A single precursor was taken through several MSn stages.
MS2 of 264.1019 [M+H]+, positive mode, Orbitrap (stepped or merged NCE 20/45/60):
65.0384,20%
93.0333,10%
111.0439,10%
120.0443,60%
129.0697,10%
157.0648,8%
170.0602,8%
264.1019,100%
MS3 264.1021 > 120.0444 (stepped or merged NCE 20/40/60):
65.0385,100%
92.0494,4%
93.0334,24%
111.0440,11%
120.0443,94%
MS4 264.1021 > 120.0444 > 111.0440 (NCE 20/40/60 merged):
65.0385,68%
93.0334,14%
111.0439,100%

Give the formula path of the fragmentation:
C17H14NO2+ -(C10H8O)-> C7H6NO+
Formula: C17H13NO2
Name: HAMNO
Smiles: Oc1ccccc1N=Cc1c(O)ccc2ccccc12
